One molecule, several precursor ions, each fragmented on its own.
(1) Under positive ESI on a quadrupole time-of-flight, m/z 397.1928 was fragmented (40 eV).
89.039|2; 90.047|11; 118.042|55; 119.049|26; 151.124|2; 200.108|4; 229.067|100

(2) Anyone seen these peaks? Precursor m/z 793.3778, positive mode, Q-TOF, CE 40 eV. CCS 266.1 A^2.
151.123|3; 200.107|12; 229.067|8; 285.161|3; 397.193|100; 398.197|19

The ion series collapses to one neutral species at 396.1855 from 397.1928 as [M+H]+, 396.1853 from 793.3778 as [2M+H]+.
1. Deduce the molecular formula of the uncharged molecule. C23H25FN2O3
2. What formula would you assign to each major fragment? from the [M+H]+ precursor, 229.067 C14H10FO2+, 119.049 C8H7O+, 118.042 C8H6O+, 90.047 C7H6+
3. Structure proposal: O=C(c1cccc(COc2cccc(F)c2)c1)N1CCC(N2CCCC2=O)CC1
